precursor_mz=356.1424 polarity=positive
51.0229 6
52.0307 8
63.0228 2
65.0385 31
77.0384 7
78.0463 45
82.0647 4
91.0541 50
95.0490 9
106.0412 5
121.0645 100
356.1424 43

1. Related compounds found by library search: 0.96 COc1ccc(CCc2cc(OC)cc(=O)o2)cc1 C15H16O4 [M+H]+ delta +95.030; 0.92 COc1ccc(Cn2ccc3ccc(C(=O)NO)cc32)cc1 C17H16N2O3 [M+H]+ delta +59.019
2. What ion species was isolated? [M+H]+
3. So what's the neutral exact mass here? 355.1354
4. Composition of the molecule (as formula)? C19H21N3O2S
5. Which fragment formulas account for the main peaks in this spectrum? 121.0645 C8H9O+; 95.0490 C6H7O+; 91.0541 C7H7+; 78.0463 C6H6+; 77.0384 C6H5+; 65.0385 C5H5+; 52.0307 C4H4+; 51.0229 C4H3+
6. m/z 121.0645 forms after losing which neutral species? C11H13N3OS
7. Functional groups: methoxy, tertiary amine, benzene ring, piperidine, thiophene
8. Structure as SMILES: COc1cccc(CN2CCC(c3nnc(-c4ccsc4)o3)CC2)c1
9. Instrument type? Orbitrap ID-X, MSn scans merged into one pseudo-MS2
10. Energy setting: NCE 20/40/45/60 merged
